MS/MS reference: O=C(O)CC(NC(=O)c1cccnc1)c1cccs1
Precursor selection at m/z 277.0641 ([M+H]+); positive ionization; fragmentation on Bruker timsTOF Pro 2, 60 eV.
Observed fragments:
```
133.041 = 2 [C7H5N2O+]
123.056 = 62 [C6H7N2O+]
113.007 = 27
111.027 = 3 [C6H7S+]
109.012 = 4 [C6H5S+]
106.029 = 4 [C6H4NO+]
105.045 = 3 [C6H5N2+]
96.045 = 10
85.012 = 26 [C4H5S+]
80.050 = 100 [C5H6N+]
78.035 = 66 [C5H4N+]
```
